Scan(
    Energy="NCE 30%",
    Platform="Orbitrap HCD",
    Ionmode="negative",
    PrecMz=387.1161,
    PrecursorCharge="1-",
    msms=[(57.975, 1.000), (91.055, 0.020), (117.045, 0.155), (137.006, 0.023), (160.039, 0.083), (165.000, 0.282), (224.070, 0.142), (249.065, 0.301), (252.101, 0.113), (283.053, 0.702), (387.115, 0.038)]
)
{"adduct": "[M-H]-", "formula": "C23H20N2O2S", "smiles": "c1ccccc1N=c1scc(-c2ccc(O)cc2O)n1CCc1ccccc1"}
